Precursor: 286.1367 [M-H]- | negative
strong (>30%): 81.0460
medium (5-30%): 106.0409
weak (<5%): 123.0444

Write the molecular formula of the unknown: C16H18FN3O. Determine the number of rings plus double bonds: 9. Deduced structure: C1(C(NC(=O)c2cn[nH]c2C)c2ccc(F)c(C)c2)CC1. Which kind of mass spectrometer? Bruker timsTOF Pro 2. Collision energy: 40 eV. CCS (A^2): 178.0.
